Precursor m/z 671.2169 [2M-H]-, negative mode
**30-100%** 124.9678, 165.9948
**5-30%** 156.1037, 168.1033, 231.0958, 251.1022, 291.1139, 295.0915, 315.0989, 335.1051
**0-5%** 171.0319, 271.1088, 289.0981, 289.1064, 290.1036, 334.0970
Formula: C14H19F3N2O2S
Fragments: 251.1022 C13H16FN2S-, 168.1033 C9H14NO2-, 156.1037 C8H14NO2-
Rdbe: 5
Smiles: Cc1nc(C(F)(F)F)c(CN2C(C)CCC(C(=O)O)C2C)s1
Instrument: Bruker timsTOF Pro 2
Collision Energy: 60 eV
Ccs: 242.1
